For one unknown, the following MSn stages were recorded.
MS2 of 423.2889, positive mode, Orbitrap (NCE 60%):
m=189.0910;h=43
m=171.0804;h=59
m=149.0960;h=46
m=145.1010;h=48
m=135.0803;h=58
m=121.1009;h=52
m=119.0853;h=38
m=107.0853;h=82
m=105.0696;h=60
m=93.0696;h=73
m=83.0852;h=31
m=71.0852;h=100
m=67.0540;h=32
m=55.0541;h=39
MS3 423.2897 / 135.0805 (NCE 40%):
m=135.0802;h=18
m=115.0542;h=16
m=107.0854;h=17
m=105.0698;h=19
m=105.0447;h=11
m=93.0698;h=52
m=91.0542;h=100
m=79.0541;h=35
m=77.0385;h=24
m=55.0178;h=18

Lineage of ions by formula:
C28H39O3+, minus C19H28O2 gives C9H11O+
{"adduct": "[M+H-2H2O]+", "formula": "C28H42O5", "smiles": "CC(C)C(C)C(O)C1CC23CC(=O)C4(O)C(=C2CCC3C1C)C=CC1(O)CC(O)CCC14C", "name": "3,5,9,23-Tetrahydroxy-18,22-cycloergosta-6,8(14)-dien-11-one"}
